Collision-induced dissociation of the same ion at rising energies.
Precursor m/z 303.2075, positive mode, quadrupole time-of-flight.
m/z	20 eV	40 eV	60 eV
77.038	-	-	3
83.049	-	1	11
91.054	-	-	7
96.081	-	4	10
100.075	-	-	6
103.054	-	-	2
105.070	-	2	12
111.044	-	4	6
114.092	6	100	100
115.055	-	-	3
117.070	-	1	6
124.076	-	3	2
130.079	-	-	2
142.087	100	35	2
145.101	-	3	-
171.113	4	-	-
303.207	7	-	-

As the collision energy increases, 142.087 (C7H12NO2+) gives way to 114.092 (C6H12NO+) as the dominant ion.
adduct: [M+H]+
fragments: 142.087 C7H12NO2+; 114.092 C6H12NO+; 96.081 C6H10N+; 83.049 C5H7O+
formula: C18H26N2O2
smiles: CNC(=O)CCCCC(=O)N1CC(C)(C)C1c1ccccc1
